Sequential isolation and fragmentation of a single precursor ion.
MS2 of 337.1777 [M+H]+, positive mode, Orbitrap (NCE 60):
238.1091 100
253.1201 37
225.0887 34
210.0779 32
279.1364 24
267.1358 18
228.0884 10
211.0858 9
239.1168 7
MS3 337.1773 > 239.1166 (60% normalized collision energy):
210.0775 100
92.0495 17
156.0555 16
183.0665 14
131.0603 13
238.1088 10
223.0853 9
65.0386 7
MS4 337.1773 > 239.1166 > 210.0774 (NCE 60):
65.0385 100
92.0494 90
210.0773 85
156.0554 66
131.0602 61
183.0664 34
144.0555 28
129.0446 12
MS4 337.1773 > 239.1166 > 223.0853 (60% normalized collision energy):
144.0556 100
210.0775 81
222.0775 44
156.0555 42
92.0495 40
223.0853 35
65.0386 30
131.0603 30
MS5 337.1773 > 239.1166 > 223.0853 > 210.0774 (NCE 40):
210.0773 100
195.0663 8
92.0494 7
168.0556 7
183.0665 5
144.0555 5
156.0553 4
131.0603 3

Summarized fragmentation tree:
C18H21N6O+ -(C5H8NO)-> C13H13N5+ -(C2H5)-> C11H8N5+
C18H21N6O+ -(C5H8NO)-> C13H13N5+ -(CH4)-> C12H9N5+ -(CH)-> C11H8N5+
Q: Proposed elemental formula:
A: C18H20N6O
Q: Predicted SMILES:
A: CCn1cnc2c(Nc3ccc(N(C(C)=O)C4CC4)cc3)ncnc21
